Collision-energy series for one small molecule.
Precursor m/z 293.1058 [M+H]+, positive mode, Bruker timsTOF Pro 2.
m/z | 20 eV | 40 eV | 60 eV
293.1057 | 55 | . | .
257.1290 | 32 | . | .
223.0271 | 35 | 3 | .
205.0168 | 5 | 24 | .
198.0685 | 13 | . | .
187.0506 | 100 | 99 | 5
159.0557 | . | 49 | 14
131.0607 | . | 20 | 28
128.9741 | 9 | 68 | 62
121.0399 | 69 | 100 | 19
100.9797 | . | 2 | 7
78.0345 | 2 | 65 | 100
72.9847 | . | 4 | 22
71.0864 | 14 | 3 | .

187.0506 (C10H7N2O2+) is most intense at low collision energy but is overtaken by 78.0345 (C5H4N+) at high collision energy.
fragments	257.1290 C15H17N2O2+; 223.0271 C10H8ClN2O2+; 205.0168 C10H6ClN2O+; 198.0685 C10H13ClNO+; 187.0506 C10H7N2O2+; 159.0557 C9H7N2O+; 128.9741 C5H2ClO2+; 121.0399 C6H5N2O+
formula	C15H17ClN2O2
smiles	CC(C)(C)CN(C(=O)c1ccc(Cl)o1)c1ccccn1
